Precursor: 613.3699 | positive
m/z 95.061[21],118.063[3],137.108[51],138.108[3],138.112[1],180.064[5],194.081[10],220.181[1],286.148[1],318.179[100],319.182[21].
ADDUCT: [2M+Na]+
FORMULA: C15H25N3O3
FRAGMENTS: 318.179 C15H25N3NaO3+; 180.064 C7H11NNaO3+; 137.108 C8H13N2+; 95.061 C5H7N2+
SMILES: COCC1(C(=O)O)CCCN1Cc1cn(C(C)C)nc1C
INSTRUMENT: Bruker timsTOF Pro 2
COLLISION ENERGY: stepped 20/40/60 eV
CCS: 267.5
